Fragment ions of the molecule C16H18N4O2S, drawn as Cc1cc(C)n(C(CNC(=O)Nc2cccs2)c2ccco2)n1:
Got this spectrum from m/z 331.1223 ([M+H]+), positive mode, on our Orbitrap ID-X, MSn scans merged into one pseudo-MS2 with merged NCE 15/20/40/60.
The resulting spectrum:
Big peaks [>30%]: [67.0416,82.0650,100.0214,110.0599,235.0535]
Mid-size peaks [5-30%]: [65.0385,67.0540,80.0493,83.0490,108.0443,136.0393,153.0116]
